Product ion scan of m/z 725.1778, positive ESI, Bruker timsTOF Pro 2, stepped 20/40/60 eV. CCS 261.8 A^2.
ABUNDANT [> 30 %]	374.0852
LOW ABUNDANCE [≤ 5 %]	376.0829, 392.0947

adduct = [2M+Na]+
formula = C17H18FNO4S
